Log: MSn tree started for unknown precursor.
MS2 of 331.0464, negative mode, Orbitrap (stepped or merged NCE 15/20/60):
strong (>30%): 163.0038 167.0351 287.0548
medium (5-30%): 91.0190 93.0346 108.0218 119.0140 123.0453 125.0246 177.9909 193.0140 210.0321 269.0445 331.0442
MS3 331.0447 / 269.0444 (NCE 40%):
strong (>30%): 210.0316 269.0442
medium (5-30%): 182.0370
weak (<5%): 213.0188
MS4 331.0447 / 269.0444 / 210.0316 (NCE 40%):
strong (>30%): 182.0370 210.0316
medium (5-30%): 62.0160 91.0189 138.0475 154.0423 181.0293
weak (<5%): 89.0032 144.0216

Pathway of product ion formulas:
C16H11O8-, minus CH2O3 gives C15H9O5-, minus C2H3O2 gives C13H6O3-
- Adduct: [M-H]-
- Identify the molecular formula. C16H12O8
- Proposed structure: Oc1cc(C(=O)OC)cc(O)c1C(=O)c1c(O)cccc1C(=O)O
